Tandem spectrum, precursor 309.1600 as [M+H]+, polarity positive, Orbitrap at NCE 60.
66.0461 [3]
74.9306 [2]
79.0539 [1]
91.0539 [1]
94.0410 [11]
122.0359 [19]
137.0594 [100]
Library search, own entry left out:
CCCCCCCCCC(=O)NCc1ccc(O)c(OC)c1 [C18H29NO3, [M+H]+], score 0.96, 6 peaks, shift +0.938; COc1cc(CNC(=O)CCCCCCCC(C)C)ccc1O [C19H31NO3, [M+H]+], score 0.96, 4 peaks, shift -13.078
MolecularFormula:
C19H20N2O2
Main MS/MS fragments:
137.0594 C8H9O2+; 122.0359 C7H6O2+; 94.0410 C6H6O+
Functional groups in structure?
methoxy; aniline nitrogen; benzene ring; pyridine
Annotation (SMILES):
CCOc1ccc(CNc2cccc3cccnc23)cc1OC
